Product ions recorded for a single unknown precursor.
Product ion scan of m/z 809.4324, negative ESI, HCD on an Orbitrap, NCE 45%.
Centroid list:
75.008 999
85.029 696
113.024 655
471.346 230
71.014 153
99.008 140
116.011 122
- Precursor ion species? [M-H]-
- Formula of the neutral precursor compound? C42H66O15
- SMILES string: C1(O)C(O)C(CO)OC(OC(=O)C23CCC(C)(C)CC2C2=CCC4C5(C)CC(O)C(OC6OC(C(=O)O)C(O)C(O)C6O)C(C)(C)C5CCC4(C)C2(C)CC3)C1O
- Which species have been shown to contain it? Galium rivale
